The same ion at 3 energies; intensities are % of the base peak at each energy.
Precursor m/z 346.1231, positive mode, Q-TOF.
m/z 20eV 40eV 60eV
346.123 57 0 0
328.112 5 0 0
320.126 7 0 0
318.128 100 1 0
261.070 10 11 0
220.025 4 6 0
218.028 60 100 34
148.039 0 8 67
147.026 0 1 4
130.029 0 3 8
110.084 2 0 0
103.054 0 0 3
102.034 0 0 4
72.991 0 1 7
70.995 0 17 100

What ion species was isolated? [M+H]+. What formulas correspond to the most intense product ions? 318.128 C16H20N3O2S+; 261.070 C13H13N2O2S+; 218.028 C11H8NO2S+. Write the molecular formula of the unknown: C17H19N3O3S. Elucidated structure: CC1(C)C(=O)NCCN1Cc1csc(-c2cccc(C(=O)O)c2)n1.
